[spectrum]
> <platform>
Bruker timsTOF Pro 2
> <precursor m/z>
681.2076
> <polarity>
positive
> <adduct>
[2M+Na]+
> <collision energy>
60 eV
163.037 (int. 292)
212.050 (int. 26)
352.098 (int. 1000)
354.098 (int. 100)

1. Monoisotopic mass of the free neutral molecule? 329.1086
2. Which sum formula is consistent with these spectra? C18H19NO3S
3. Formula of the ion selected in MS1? C36H38N2NaO6S2+
4. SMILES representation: O=C(O)C1CCC(C(=O)N(Cc2ccsc2)c2ccccc2)C1
